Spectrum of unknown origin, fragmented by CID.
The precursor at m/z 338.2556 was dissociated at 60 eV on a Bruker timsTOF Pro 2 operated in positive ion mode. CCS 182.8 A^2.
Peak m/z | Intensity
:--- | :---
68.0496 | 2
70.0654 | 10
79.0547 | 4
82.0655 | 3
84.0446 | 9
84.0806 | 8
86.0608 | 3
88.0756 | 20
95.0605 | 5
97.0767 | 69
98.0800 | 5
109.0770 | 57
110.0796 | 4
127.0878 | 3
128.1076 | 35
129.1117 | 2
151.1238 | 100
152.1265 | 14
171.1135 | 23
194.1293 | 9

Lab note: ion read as [M+H]+, so M = 338.2556 - 1.0073 = 337.2483 Da.
10 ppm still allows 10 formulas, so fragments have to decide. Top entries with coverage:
C17H31N5O2 +1.6 ppm, 94%
C14H32FN5O3 -1.8 ppm, 61%
C15H36N3O3P -3.3 ppm, 60%
C15H30F3N5 +8.9 ppm, 47%
C12H29F2N9 -9.1 ppm, 47%
The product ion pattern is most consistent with C17H31N5O2 (mass error +1.6 ppm, RDBE 5).
Key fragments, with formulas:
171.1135 C8H15N2O2+, loss of C9H17N3
151.1238 C9H15N2+, loss of C8H17N3O2
128.1076 C7H14NO+, loss of C10H18N4O
109.0770 C6H9N2+, loss of C11H23N3O2
97.0767 C5H9N2+, loss of C12H23N3O2
Parts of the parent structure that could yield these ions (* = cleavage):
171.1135 *C(=O)NCC(C)N1CCOCC1
151.1238 *CC(C)Cn1nc(C)cc1C
128.1076 *CC(C)N1CCOCC1
109.0770 *Cn1nc(C)cc1C
The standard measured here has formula C17H31N5O2 and structure Cc1cc(C)n(CC(C)CNC(=O)NCC(C)N2CCOCC2)n1.
